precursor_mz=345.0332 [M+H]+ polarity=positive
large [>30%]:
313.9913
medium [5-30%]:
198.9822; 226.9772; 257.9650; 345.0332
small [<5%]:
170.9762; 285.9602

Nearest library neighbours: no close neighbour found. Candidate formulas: C13H14Cl2N4OS (-1.8 ppm), C10H17ClN2O5S2 (-2.4 ppm), C10H9ClN6O6 (-3.7 ppm), C12H2F6N6 (+4.1 ppm), C11H12F4N2O2S2 (-5.0 ppm); 68 CHNOPSFCl formulas within 5 ppm. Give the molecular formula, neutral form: C13H14Cl2N4OS. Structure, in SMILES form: CCn1c(SCC(=O)NC)nnc1-c1ccc(Cl)cc1Cl. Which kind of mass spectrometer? Orbitrap ID-X. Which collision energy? NCE 30%.
